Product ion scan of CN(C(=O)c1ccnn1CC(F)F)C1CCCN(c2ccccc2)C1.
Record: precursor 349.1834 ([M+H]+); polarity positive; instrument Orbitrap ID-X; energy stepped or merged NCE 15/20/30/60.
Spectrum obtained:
dominant (30-100%) at m/z 132.0807; 160.1121; 349.1834.
intermediate (5-30%) at m/z 104.0492; 106.0649; 118.0650; 130.0650; 158.0964.
minor (0-5%) at m/z 55.0540; 95.0489; 145.0885.
